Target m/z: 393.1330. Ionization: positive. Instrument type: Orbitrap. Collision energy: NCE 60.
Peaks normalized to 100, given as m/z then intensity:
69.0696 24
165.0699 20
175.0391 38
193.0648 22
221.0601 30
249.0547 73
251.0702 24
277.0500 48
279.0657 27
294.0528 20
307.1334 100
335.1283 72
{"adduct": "[M+H-H2O]+", "neutral_mass": "410.1366", "precursor_ion": "C23H21O6+", "fragments": "335.1283 C21H19O4+; 307.1334 C20H19O3+; 277.0500 C17H9O4+; 249.0547 C16H9O3+; 175.0391 C10H7O3+", "diagnostic_ions": "69.0696 = prenyl cation", "formula": "C23H22O7", "rdbe": "13", "class": "Phenylpropanoids and polyketides > Isoflavonoids > Rotenoids", "np_class": "Shikimates and Phenylpropanoids / Isoflavonoids", "groups": "ketone; alcohol; methoxy; benzene ring; prenyl", "smiles": "COc1ccc2c(c1CC=C(C)C)OC1COc3cc4c(cc3C1(O)C2=O)OCO4", "name": "Usararotenoid C"}
